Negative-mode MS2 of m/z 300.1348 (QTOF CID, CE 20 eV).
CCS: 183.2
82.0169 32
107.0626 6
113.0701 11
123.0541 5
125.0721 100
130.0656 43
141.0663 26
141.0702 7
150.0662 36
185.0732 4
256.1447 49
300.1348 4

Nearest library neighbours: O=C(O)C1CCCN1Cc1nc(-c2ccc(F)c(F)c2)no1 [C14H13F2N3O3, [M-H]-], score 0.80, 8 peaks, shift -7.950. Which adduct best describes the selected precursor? [M-H]-. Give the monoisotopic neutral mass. 301.1426. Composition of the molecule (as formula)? C16H19N3O3. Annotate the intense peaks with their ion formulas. 256.1447 C15H18N3O-; 185.0732 C11H9N2O-; 150.0662 C7H8N3O-; 82.0169 C3H2N2O-. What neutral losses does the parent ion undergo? CO2 (carbon dioxide) to 256.1447. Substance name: (2R)-1-({3-[(2-methylphenyl)methyl]-1,2,4-oxadiazol-5-yl}methyl)pyrrolidine-2-carboxylic acid. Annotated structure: Cc1ccccc1Cc1noc(CN2CCCC2C(=O)O)n1.
